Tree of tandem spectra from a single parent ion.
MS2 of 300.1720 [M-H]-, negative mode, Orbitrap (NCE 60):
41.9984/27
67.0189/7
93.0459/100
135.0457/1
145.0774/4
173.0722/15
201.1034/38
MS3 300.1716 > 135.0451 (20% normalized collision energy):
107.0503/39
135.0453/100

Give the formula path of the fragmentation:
C17H22N3O2- -(C9H15N3)-> C8H7O2-
FORMULA: C17H23N3O2
SMILES: O=C(Nc1ccncc1)C1CCCCC1C(=O)N1CCCC1
